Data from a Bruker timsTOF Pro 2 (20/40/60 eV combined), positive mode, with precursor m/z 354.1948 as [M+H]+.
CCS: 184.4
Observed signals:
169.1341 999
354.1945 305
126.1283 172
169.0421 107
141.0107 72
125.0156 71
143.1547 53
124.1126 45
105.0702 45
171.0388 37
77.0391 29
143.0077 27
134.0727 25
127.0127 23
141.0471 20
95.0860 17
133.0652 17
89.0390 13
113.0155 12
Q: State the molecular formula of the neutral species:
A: C18H28ClN3O2
Q: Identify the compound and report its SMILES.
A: CCOc1cc(Cl)ccc1CNC(=O)NCC1CCCCN(C)C1
